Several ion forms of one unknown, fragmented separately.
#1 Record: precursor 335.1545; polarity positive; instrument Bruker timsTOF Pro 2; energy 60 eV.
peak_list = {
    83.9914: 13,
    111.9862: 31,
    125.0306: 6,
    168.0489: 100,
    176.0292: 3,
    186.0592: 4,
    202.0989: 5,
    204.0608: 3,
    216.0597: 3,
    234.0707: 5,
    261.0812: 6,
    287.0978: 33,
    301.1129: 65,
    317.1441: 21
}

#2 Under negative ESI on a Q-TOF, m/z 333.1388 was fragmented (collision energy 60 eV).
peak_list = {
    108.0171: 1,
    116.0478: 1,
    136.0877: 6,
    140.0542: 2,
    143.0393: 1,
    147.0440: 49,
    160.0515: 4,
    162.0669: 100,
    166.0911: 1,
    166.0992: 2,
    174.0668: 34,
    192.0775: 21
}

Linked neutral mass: 334.1472 from 335.1545 as [M+H]+; 334.1461 from 333.1388 as [M-H]-
Formula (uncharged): C16H22N4O2S
Which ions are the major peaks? from the [M-H]- precursor, 192.0775 C9H10N3O2-, 174.0668 C9H8N3O-, 162.0669 C8H8N3O-, 160.0515 C8H6N3O-, 136.0877 C7H10N3-
Give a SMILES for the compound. CC(C)(C)c1nc(C(=O)Nc2cc(C3CCOCC3)[nH]n2)cs1
